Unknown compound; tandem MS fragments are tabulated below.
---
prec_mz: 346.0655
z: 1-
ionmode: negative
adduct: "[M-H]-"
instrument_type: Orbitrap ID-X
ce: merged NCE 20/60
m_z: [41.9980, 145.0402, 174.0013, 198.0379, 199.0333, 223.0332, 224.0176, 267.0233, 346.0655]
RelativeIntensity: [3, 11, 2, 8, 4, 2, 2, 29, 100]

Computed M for [M-H]-: 346.0655 + 1.0073 = 347.0728
Elemental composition C19H13N3O2S (-0.2 ppm, RDBE 15), picked from 52 formulas within 5 ppm.
Product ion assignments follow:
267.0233 C14H7N2O2S-, loss of C5H5N
198.0379 C12H8NS-, loss of C7H4N2O2
41.9980 CNO-, loss of C18H12N2OS; cyanate
Structure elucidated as c1ccc2sc(-c3ccc(NC(=O)c4cccnc4)cc3O)nc2c1; its formula is C19H13N3O2S.
